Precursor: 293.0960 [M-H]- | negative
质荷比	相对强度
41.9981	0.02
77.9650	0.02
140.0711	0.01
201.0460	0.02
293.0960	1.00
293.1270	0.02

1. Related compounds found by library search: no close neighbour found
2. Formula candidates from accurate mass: C15H11FN6 (+1.2 ppm), C14H18N2O3S (-1.8 ppm), C9H18F4N2O2S (+2.6 ppm), C12H12F2N6O (-2.7 ppm), C14H15F5O (-3.5 ppm); 18 CHNOPSFCl formulas within 5 ppm
3. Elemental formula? C14H18N2O3S
4. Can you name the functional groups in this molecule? amide, sulfonamide, pyridine
5. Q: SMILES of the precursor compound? O=C(NS(=O)(=O)Cc1cccnc1)C1CCC2CC2C1
6. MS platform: Orbitrap ID-X
7. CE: 20% (normalized)
